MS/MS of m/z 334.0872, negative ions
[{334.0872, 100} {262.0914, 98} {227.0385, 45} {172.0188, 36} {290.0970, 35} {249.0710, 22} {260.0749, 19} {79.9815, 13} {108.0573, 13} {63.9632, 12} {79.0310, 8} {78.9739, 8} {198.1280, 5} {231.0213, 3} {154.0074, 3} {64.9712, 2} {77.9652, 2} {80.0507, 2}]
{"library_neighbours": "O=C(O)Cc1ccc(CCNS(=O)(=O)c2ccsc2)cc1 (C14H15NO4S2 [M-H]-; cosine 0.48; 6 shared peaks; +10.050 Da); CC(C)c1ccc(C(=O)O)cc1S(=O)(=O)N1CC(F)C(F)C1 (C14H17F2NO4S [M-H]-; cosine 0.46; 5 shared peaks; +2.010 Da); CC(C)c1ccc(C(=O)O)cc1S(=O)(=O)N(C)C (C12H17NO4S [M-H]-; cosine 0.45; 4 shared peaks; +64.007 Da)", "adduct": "[M-H]-", "candidate_formulas": "C15H17N3O4S (+1.5 ppm), C14H22ClNO4S (-4.0 ppm), C10H17F4N3O3S (+5.4 ppm), C17H18ClNO4 (+6.1 ppm); 75 CHNOPSFCl formulas within 10 ppm", "formula": "C15H17N3O4S", "fragments": "290.0970 C14H16N3O2S-; 227.0385 C10H11O4S-; 172.0188 C5H6N3O2S-", "neutral_losses": "CO2 (carbon dioxide) to 290.0970", "smiles": "c1(CNS(=O)(=O)c2cc(C(=O)O)ccc2C(C)C)cccnn1", "instrument": "Bruker timsTOF Pro 2", "collision_energy": "20/40/60 eV combined", "ccs": "172.2"}
